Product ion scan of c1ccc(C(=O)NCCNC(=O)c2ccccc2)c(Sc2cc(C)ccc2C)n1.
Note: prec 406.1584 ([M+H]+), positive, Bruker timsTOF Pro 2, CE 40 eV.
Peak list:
strong (>30%): 148.076 242.064
medium (5-30%): 105.034
weak (<5%): 178.044 179.030 210.091 214.069 227.040
CCS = 203.5
